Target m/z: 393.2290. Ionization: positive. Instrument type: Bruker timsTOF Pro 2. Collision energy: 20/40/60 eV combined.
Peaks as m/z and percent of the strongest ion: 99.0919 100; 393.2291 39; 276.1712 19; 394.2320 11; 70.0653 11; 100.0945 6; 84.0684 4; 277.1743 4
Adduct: [M+H]+
Formula: C23H28N4O2
Groups: amide, methoxy, secondary amine, tertiary amine, benzene ring, indole, piperazine
Smiles: COc1ccc(C(CNC(=O)C2CNCCN2C)c2c[nH]c3ccccc23)cc1
